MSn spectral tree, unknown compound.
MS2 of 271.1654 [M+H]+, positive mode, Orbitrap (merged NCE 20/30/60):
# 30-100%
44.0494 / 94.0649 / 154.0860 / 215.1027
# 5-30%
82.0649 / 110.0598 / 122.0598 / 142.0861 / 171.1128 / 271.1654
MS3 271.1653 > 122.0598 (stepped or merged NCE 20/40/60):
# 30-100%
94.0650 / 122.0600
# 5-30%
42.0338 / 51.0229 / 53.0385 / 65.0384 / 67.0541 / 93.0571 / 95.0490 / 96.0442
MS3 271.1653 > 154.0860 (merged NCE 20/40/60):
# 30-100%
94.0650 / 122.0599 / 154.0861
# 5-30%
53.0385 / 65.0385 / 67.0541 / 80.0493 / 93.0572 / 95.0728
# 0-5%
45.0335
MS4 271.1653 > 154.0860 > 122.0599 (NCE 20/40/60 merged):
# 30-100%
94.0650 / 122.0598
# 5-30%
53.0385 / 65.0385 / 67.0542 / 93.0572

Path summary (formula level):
C13H23N2O4+ -(C6H15NO3)-> C7H8NO+
C13H23N2O4+ -(C5H11NO2)-> C8H12NO2+ -(CH4O)-> C7H8NO+
1. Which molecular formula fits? C13H22N2O4
2. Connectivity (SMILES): COC(=O)C1CNCC12CN(C(=O)OC(C)(C)C)C2
